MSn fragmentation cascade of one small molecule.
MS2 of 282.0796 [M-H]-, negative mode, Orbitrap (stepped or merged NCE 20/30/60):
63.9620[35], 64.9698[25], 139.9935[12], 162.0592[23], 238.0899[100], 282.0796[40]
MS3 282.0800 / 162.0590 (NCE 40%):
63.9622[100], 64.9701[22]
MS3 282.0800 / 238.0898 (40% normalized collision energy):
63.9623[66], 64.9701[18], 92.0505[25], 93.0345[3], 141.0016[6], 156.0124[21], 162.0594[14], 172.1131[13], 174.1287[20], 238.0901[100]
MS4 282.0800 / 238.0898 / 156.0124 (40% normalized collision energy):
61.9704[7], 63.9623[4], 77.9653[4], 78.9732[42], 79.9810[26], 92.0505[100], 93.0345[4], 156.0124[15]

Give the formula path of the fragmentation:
C13H16NO4S-, minus C7H4O2 gives C6H12NO2S-
C13H16NO4S-, minus CO2 gives C12H16NO2S-, minus C6H10 gives C6H6NO2S-
Formula: C13H17NO4S
Class: Benzenesulfonamides
Smiles: O=C(O)c1ccc(S(=O)(=O)NC2CCCCC2)cc1
